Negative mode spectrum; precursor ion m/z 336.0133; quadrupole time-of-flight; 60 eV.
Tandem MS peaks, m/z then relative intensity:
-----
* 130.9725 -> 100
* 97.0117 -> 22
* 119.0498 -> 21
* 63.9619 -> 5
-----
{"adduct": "[M-H]-", "formula": "C12H16ClNO4S2", "smiles": "Cc1cc(S(=O)(=O)N2CCC(C(=O)O)C(C)C2)sc1Cl", "name": "1-[(5-chloro-4-methylthiophen-2-yl)sulfonyl]-3-methylpiperidine-4-carboxylic acid"}
